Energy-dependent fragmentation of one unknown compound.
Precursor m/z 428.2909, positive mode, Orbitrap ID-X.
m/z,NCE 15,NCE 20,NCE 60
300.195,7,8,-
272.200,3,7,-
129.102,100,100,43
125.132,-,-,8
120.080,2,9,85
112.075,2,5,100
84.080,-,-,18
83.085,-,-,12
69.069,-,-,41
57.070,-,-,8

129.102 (C6H13N2O+) dominates at low energy and 112.075 (C6H10NO+) at high energy.
adduct: [M+H]+
fragments: 129.102 C6H13N2O+, 120.080 C8H10N+, 112.075 C6H10NO+, 84.080 C5H10N+, 83.085 C6H11+, 69.069 C5H9+
formula: C25H37N3O3
class: Organic acids and derivatives / Carboxylic acids and derivatives
smiles: CC(C)C1CCC(C(=O)NC(Cc2ccccc2)C(=O)N2CCC(C(N)=O)CC2)CC1
